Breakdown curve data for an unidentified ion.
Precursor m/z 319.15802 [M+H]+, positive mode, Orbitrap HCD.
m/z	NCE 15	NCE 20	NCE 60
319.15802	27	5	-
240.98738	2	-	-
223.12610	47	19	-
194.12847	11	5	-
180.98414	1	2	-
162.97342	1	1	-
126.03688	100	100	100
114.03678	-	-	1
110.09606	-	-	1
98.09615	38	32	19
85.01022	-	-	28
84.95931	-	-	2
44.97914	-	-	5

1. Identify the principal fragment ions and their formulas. 223.12610 C12H19N2S+; 194.12847 C10H16N3O+; 126.03688 C6H8NS+; 98.09615 C6H12N+
2. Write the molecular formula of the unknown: C16H22N4OS
3. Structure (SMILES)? Cc1nc(C)c(CN2CCC(COc3cnccn3)CC2)s1
